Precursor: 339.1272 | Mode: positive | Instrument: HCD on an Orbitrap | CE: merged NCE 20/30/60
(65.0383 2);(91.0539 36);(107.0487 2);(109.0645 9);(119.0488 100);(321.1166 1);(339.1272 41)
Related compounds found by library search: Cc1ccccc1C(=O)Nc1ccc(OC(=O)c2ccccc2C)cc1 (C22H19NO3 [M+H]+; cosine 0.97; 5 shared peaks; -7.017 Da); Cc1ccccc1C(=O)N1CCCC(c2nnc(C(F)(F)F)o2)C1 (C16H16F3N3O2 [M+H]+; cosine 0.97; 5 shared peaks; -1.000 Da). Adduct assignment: [M+H]+. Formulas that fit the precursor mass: C18H18N4OS (-0.6 ppm), C18H24ClO2P (-0.9 ppm), C15H25ClFO3P (-4.3 ppm), C13H13F3N8 (-4.7 ppm); 36 CHNOPSFCl formulas within 5 ppm. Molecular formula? C18H18N4OS. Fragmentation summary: 119.0488 C8H7O+; 91.0539 C7H7+. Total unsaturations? 12. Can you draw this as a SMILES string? Cc1ccccc1C(=O)NNc1ncnc2sc3c(c12)CCCC3.
